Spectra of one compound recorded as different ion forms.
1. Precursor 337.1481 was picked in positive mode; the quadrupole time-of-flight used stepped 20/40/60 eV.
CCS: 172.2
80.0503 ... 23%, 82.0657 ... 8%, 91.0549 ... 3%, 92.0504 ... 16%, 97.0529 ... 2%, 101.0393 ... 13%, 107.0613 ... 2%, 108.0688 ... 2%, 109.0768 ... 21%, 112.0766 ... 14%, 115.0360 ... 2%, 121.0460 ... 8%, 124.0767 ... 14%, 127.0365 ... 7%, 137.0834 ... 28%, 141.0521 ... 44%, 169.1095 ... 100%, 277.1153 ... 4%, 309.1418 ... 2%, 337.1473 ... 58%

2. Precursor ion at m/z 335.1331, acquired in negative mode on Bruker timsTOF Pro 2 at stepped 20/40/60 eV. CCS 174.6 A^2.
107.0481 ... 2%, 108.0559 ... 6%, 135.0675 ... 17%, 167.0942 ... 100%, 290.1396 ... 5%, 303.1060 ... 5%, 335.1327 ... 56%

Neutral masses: 336.1408 from 337.1481 as [M+H]+, 336.1404 from 335.1331 as [M-H]-.
1. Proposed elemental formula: C16H18F2N4O2
2. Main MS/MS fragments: from the [M+H]+ precursor, 141.0521 C8H7F2+; 127.0365 C7H5F2+; 112.0766 C6H10NO+; 82.0657 C5H8N+
3. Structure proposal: COC1CN(C(=O)CCc2cccc(F)c2F)CC1c1c[nH]nn1
